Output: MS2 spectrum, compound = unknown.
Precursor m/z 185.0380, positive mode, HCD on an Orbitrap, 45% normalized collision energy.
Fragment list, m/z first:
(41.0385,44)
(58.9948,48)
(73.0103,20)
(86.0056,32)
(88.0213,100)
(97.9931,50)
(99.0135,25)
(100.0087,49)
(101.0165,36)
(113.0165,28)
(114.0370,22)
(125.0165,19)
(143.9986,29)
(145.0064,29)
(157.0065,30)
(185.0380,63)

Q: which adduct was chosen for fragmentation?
[M+H]+
MONOISOTOPIC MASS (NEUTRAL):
184.0306
Q: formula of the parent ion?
C7H9N2O2S+
Fragmentation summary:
101.0165 C3H5N2S+, 100.0087 C3H4N2S+, 97.9931 C3H2N2S+, 86.0056 C3H4NS+, 41.0385 C3H5+
m/z 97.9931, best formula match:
C3H2N2S+
To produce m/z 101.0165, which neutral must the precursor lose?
C4H4O2
Elemental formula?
C7H8N2O2S
Anyone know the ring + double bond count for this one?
5
Which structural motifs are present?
carboxylic acid; aniline nitrogen; thiazole
Elucidated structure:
O=C(O)c1cnc(NC2CC2)s1
